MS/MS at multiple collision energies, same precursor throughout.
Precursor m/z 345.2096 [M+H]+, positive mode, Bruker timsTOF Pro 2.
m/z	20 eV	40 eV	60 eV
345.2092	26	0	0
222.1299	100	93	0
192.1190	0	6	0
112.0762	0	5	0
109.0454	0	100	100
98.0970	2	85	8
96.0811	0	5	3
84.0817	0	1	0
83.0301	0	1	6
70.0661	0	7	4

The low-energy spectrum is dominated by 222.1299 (C13H17FNO+), the high-energy spectrum by 109.0454 (C7H6F+).
Formula	C19H25FN4O
Smiles	Cc1nnc(CN2CCCC(OCc3ccccc3F)C2)n1C1CC1
